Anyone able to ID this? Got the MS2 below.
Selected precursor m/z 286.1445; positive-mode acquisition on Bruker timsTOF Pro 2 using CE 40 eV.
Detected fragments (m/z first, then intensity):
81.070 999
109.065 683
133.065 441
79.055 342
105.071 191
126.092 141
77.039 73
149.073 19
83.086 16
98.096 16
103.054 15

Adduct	[M+H-NH3]+
Formula	C17H22N2O3
Groups	amide; benzene ring
Smiles	NC(=O)C1CCCCC1NC(=O)C1CCOc2ccccc21
